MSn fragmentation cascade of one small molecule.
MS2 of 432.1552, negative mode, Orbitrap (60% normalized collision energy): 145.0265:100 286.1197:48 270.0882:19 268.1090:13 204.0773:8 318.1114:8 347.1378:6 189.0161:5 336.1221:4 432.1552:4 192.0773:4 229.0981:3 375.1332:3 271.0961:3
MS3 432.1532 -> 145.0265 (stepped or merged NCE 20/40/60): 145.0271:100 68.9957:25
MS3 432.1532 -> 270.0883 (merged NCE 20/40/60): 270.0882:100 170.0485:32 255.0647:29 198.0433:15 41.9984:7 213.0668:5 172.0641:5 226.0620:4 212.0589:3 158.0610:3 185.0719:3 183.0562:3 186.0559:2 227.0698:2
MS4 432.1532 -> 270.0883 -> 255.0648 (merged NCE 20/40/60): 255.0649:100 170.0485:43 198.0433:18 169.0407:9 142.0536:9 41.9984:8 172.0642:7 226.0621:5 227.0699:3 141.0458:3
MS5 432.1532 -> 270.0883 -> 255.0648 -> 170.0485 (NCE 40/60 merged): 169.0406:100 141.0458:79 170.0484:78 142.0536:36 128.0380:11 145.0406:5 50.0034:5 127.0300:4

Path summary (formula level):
C22H21F3N3O3- -(C15H17N3O3)-> C7H4F3-
C22H21F3N3O3- -(C8H9F3)-> C14H12N3O3- -(CH3)-> C13H9N3O3-
Ion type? [M-H]-
Empirical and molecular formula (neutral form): C22H22F3N3O3
What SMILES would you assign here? Cn1c2c(c(=O)n(C)c1=O)C(c1ccc(C(F)(F)F)cc1)C1=C(CC(C)(C)CC1=O)N2
